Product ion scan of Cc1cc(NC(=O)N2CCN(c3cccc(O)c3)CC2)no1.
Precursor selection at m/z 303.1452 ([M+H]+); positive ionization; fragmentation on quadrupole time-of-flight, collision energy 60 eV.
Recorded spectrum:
m/z (Th)	Rel. Int.	Ion
69.9916	0.16
91.0543	0.38
93.0335	0.21	C6H5O+
94.0421	0.07
94.0488	0.08
107.0499	0.15	C7H7O+
109.0525	0.09
116.0486	0.14	C8H6N+
117.0573	0.11	C8H7N+
118.0632	0.17	C8H8N+
122.0605	0.22	C7H8NO+
125.0344	0.17	C5H5N2O2+
125.0385	0.08
134.0604	0.17	C8H8NO+
135.0624	0.10
136.0763	1.00	C8H10NO+
